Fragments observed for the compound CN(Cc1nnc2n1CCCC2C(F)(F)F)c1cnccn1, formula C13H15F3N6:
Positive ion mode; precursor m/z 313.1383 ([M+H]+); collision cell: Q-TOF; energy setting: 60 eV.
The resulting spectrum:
77.020 6 C3H3F2+
79.030 50 C4H3N2+
81.045 76 C4H5N2+
93.045 3 C5H5N2+
95.061 20
103.036 5 C5H5F2+
105.045 3 C6H5N2+
122.072 100 C6H8N3+
130.046 3
135.080 2
192.075 6 C7H9F3N3+
204.075 6 C8H9F3N3+
CCS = 166.1
